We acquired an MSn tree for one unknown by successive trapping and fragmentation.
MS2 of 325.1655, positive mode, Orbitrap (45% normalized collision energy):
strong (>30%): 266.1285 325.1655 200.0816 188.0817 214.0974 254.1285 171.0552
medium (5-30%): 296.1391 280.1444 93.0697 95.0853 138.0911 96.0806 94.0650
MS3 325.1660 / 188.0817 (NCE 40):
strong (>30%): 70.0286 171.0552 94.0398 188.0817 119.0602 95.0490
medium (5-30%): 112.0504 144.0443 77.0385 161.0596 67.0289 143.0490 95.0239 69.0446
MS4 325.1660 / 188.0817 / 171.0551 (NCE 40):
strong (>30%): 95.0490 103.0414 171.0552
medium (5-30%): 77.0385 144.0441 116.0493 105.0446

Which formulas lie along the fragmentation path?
C18H21N4O2+, minus C8H11NO gives C10H10N3O+, minus H3N gives C10H7N2O+
- Ion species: [M+H]+
- Formula: C18H20N4O2
- Putative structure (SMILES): O=C1CC2(CCCN(c3nccc(Oc4ccccc4)n3)C2)CN1
